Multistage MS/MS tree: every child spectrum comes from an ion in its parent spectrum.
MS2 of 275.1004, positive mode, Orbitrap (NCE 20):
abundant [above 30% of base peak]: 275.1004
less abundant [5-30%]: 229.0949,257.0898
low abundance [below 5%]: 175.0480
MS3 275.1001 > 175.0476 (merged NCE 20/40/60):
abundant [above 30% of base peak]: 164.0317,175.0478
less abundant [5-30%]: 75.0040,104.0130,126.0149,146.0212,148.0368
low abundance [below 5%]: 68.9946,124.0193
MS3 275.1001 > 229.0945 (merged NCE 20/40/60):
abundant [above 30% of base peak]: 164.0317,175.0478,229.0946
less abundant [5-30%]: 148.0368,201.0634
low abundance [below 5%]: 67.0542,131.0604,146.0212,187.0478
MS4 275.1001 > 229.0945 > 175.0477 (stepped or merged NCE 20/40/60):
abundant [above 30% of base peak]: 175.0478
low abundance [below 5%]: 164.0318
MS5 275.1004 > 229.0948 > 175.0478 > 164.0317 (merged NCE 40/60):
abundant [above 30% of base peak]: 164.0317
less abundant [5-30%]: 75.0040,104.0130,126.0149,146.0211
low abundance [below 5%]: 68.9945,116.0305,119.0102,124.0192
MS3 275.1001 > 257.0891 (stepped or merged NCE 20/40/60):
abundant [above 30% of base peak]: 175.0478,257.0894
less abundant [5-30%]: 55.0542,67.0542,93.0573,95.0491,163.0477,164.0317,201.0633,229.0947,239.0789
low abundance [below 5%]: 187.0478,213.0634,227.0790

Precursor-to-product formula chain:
C12H14F3N2O2+ -(C5H8O2)-> C7H6F3N2+
C12H14F3N2O2+ -(CH2O2)-> C11H12F3N2+ -(C4H6)-> C7H6F3N2+
C12H14F3N2O2+ -(H2O)-> C12H12F3N2O+
Ionization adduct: [M+H]+. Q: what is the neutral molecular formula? C12H13F3N2O2. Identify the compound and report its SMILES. O=C(O)C1CCN(c2ccc(C(F)(F)F)cn2)CC1.
